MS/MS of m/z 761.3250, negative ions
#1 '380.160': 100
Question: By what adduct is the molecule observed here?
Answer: [2M-H]-
Question: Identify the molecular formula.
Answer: C19H22F3N3O2
Question: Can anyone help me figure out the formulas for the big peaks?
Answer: 380.160 C19H21F3N3O2-
Question: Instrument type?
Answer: Bruker timsTOF Pro 2
Question: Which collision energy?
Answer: 20 eV
Question: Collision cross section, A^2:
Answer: 285.8
